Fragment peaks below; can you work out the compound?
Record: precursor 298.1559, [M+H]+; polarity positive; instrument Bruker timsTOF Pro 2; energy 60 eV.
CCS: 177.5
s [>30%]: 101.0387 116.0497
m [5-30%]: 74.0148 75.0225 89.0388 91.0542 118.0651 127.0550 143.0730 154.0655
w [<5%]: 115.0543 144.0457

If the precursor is [M+H]+, then M = 298.1559 - 1.0073 = 297.1486 Da.
22 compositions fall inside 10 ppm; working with C17H19N3O2 (+3.0 ppm; RDBE 10).
Given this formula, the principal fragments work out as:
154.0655 C11H8N+, loss of C6H12N2O2
118.0651 C8H8N+, loss of C9H12N2O2
116.0497 C8H6N+, loss of C9H14N2O2
101.0387 C8H5+, loss of C9H15N3O2
75.0225 C6H3+, loss of C11H17N3O2
The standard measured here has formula C17H19N3O2 and structure C#Cc1cccc(NC(=O)CCc2nc(C(C)(C)C)no2)c1.
